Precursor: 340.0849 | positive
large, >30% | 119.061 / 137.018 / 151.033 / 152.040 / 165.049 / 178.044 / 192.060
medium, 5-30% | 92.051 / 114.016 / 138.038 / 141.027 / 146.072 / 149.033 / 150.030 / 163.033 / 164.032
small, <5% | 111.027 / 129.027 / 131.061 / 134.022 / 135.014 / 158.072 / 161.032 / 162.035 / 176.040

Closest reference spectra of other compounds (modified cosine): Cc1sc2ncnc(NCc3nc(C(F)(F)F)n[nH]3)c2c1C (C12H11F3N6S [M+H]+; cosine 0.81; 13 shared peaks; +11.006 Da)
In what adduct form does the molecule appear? [M+H]+
Formula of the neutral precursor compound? C14H12F3N5S
Annotate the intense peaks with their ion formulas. 192.060 C9H10N3S+; 178.044 C8H8N3S+; 165.049 C8H9N2S+; 163.033 C8H7N2S+; 151.033 C7H7N2S+; 149.033 C5H4F3N2+; 141.027 C6H3F2N2+; 114.016 C5H2F2N+
What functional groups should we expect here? thiophene, pyrimidine, trifluoromethyl
Structure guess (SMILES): Cc1sc2ncnc(NCc3nccc(C(F)(F)F)n3)c2c1C
Instrument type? Bruker timsTOF Pro 2
Collision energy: 60 eV
CCS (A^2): 170.9
